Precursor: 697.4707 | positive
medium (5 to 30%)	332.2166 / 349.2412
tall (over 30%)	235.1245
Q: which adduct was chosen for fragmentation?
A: [2M+H]+
Q: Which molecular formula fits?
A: C19H29FN4O
Q: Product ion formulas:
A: 235.1245 C13H16FN2O+
Q: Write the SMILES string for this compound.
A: CCN1CCN(c2ccc(C(=O)N3CCCCC3CN)cc2F)CC1
Q: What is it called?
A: 1-{1-[4-(4-ethylpiperazin-1-yl)-3-fluorobenzoyl]piperidin-2-yl}methanamine
Q: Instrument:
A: Bruker timsTOF Pro 2
Q: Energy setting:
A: 60 eV
Q: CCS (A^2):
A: 268.7
